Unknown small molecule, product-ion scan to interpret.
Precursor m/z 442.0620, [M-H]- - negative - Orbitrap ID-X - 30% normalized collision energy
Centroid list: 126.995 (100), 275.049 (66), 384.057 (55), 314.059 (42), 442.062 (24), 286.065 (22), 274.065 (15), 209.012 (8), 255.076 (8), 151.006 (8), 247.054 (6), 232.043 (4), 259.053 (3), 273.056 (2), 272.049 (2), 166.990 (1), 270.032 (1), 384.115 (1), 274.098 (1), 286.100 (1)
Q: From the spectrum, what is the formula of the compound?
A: C21H18ClN3O4S
Q: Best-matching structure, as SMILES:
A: Cc1sc(NC(=O)COc2ccc(Cl)cc2)nc1-c1ccc2c(c1)NC(=O)C(C)O2
